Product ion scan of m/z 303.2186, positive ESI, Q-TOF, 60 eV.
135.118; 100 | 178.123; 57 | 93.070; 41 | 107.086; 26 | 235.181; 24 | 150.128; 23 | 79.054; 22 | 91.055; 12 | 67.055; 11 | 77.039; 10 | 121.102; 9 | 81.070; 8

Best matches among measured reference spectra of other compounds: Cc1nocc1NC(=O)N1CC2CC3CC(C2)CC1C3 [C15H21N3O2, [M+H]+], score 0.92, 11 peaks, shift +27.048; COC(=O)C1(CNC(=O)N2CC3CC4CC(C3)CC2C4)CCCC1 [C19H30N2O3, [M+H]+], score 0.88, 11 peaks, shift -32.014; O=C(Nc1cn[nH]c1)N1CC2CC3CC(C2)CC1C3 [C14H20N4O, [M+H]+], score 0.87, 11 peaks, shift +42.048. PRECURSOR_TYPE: [M+H]+. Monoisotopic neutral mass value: 302.2107. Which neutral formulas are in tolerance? C17H26N4O (+2.2 ppm), C15H31N2O2P (-3.3 ppm), C12H26F4N4 (+6.5 ppm), C16H30O5 (+6.6 ppm); 9 CHNOPSFCl formulas within 10 ppm. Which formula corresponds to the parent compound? C17H26N4O. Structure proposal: O=C(NCCCn1ccnc1)N1CC2CC3CC(C2)CC1C3.
